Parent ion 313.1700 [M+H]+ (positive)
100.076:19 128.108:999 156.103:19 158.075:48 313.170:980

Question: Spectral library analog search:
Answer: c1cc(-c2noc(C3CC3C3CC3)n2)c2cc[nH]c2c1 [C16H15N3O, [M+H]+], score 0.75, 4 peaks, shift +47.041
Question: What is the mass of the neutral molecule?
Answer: 312.1620
Question: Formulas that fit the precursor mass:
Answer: C14H24N4O2S (+2.3 ppm), C9H25ClN8S (+5.1 ppm), C16H22F2N2O2 (-7.1 ppm), C16H25ClN2O2 (+7.3 ppm), C11H20N8O3 (-10.0 ppm); 28 CHNOPSFCl formulas within 10 ppm
Question: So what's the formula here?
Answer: C14H24N4O2S
Question: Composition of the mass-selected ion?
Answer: C14H25N4O2S+
Question: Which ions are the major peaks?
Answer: 158.075 C6H12N3S+, 128.108 C7H14NO+
Question: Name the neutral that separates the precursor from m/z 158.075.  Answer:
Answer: C8H13NO2
Question: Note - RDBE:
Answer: 5
Question: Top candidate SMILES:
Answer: C(C)CCc1nnc(NC(=O)CN2CCOCC2CC)s1
Question: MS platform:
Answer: Bruker timsTOF Pro 2
Question: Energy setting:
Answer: 20 eV
Question: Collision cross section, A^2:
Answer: 179.5
